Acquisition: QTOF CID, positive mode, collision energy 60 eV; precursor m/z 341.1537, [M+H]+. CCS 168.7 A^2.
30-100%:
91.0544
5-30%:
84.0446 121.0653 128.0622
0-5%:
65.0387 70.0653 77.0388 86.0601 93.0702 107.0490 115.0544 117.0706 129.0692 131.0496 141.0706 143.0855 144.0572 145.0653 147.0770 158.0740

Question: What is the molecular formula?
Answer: C16H24N2O4S
Question: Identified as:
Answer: 4-({2-[(2-methoxyphenyl)methyl]pyrrolidin-1-yl}sulfonyl)morpholine
Question: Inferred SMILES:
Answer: COc1ccccc1CC1CCCN1S(=O)(=O)N1CCOCC1
